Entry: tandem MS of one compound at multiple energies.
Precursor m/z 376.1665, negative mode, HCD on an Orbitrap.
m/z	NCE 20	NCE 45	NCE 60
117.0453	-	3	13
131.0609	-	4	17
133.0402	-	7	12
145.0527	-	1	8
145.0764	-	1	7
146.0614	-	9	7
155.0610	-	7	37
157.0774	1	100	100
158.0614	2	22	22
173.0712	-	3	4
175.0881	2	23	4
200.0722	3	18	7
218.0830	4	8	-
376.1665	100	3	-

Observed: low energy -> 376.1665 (C22H22N3O3-) base peak; high energy -> 157.0774 (C10H9N2-) base peak.
1. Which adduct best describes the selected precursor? [M-H]-
2. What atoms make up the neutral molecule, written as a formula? C22H23N3O3
3. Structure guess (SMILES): O=C1Cc2cc(CCCC(=O)Nc3ccccc3N3CCCC3=O)ccc2N1
